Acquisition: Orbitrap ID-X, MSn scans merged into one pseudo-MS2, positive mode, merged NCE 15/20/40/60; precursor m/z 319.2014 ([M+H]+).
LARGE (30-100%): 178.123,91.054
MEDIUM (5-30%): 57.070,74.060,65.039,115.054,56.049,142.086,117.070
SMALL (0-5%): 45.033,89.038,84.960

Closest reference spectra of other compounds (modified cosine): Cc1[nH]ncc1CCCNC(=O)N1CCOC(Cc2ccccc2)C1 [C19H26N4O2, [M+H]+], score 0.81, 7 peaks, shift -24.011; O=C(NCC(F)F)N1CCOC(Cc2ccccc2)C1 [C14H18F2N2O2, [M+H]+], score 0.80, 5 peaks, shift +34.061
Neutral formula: C18H26N2O3
What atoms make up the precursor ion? C18H27N2O3+
Give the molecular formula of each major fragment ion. 178.123 C11H16NO+; 142.086 C7H12NO2+; 115.054 C9H7+; 91.054 C7H7+; 74.060 C3H8NO+; 65.039 C5H5+; 57.070 C4H9+; 56.049 C3H6N+
Give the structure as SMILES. CC(C)(C)C(=O)NCC(=O)N1CCOC(Cc2ccccc2)C1
